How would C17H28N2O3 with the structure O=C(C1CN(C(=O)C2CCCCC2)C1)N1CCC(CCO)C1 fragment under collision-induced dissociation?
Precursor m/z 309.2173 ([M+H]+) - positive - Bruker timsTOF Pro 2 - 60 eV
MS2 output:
Product m/z | Abund
:--- | :---
67.042 | 40
68.048 | 33
69.069 | 64
72.044 | 35
77.039 | 137
79.053 | 190
81.069 | 103
83.086 | 485
84.081 | 28
96.081 | 61
97.064 | 92
98.096 | 481
99.078 | 77
106.066 | 23
110.099 | 49
114.093 | 77
116.108 | 999
123.077 | 38
128.107 | 159
170.120 | 127
